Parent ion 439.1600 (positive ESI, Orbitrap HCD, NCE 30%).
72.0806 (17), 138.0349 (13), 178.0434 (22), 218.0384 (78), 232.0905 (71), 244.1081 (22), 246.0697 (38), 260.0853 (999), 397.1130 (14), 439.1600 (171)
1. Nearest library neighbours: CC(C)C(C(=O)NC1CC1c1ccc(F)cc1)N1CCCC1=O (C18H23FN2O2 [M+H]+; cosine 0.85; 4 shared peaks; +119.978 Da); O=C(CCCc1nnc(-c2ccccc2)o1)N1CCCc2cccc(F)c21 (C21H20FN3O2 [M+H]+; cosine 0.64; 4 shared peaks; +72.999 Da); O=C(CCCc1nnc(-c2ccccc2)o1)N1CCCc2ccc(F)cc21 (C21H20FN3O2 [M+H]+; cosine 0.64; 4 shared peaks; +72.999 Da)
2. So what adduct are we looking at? [M+H]+
3. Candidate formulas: C23H23FN4O2S (+0.3 ppm), C24H27N2O2PS (-0.8 ppm), C18H18F4N8O (-2.8 ppm), C13H24FN8O6P (-3.0 ppm), C15H28F2O12 (-4.9 ppm); 119 CHNOPSFCl formulas within 5 ppm
4. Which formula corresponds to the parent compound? C23H23FN4O2S
5. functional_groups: amide; lactam; thioether; benzene ring; aryl fluoride
6. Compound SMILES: CCC(SC1=Nc2ccccc2C2=NC(C(C)C)C(=O)N12)C(=O)Nc1ccc(F)cc1
